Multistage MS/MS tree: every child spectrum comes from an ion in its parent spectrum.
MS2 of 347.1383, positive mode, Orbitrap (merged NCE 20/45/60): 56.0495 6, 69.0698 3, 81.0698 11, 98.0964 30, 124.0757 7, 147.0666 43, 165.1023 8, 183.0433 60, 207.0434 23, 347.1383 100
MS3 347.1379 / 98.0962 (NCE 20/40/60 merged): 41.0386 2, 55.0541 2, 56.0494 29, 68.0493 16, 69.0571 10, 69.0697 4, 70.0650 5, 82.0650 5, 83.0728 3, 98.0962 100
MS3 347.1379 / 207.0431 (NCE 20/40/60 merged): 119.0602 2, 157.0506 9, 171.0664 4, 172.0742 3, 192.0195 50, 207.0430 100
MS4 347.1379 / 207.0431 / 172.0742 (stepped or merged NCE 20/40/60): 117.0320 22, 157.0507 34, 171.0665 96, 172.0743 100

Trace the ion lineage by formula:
C16H20ClN6O+, minus C10H8ClN5O gives C6H12N+
C16H20ClN6O+, minus C7H12N2O gives C9H8ClN4+, minus Cl gives C9H8N4+
State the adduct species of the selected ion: [M+H]+. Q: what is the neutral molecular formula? C16H19ClN6O. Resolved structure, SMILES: CC1CCN(C(=O)CC#N)CC1N(C)c1nc(Cl)nc2[nH]ccc12.
